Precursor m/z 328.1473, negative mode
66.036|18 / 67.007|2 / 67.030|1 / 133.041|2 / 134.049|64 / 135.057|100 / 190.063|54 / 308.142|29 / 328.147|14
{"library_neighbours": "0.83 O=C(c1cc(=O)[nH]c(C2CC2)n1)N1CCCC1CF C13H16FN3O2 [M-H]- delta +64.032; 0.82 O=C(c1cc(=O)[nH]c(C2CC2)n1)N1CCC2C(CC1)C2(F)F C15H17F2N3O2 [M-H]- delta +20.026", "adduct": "[M-H]-", "formula": "C18H20FN3O2", "fragments": "190.063 C9H8N3O2-, 135.057 C7H7N2O-, 134.049 C7H6N2O-", "smiles": "CC(C)(CNC(=O)c1cc(=O)[nH]c(C2CC2)n1)c1ccccc1F", "instrument": "Bruker timsTOF Pro 2", "collision_energy": "40 eV", "ccs": "185.1"}
